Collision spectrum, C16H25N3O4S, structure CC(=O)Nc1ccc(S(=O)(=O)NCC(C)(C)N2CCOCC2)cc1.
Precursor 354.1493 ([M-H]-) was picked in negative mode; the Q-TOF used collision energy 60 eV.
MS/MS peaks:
92.051	22 C6H6N-
118.030	50 C7H4NO-
133.041	13
133.053	100 C8H7NO-
134.025	11
134.061	38 C8H8NO-
149.049	5
197.003	19 C7H5N2O3S-
Ion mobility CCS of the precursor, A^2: 183.6
